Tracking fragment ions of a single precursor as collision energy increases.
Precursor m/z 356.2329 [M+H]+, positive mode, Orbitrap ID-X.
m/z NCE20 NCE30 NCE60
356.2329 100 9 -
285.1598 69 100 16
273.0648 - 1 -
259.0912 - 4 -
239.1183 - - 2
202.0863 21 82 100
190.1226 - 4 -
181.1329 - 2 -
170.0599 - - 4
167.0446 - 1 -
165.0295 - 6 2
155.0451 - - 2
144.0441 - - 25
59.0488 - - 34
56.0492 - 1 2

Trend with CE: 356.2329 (C21H30N3O2+) dominant early, 202.0863 (C12H12NO2+) dominant late.
Q: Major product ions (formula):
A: 285.1598 C17H21N2O2+; 202.0863 C12H12NO2+; 144.0441 C9H6NO+; 59.0488 C3H7O+
Q: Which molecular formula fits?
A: C21H29N3O2
Q: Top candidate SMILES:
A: C(Cn1cc(C(=O)N2CCCC2CN2CCCC2)c2ccccc21)OC
